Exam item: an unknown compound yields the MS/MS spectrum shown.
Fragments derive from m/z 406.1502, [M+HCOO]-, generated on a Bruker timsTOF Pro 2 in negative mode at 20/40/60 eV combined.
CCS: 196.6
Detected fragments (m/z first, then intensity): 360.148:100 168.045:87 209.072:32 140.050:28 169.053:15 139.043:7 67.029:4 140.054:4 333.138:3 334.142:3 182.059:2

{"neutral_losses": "CH2O2 (formic acid from the adduct) to 360.148", "formula": "C20H19N5O2", "name": "3-methyl-6-phenyl-N-[3-(1H-pyrazol-1-yl)propyl]-[1,2]oxazolo[5,4-b]pyridine-4-carboxamide", "smiles": "n1cccn1CCCNC(=O)c1cc(-c2ccccc2)nc2onc(C)c12"}
